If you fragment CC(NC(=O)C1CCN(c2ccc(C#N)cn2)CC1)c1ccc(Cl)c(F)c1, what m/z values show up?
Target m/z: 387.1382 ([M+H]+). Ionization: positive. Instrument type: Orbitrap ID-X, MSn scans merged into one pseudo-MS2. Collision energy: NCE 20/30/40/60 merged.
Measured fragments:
157.022 100 C8H7ClF+
214.098 55 C12H12N3O+
132.056 45 C7H6N3+
186.103 28 C11H12N3+
137.015 23 C8H6Cl+
75.023 22 C6H3+
121.045 21 C8H6F+
387.138 17 C20H21ClFN4O+
231.124 16 C12H15N4O+
102.046 16
129.045 15 C8H5N2+
121.040 14
119.049 13
158.071 11 C9H8N3+
76.018 10 C5H2N+
91.054 8 C7H7+
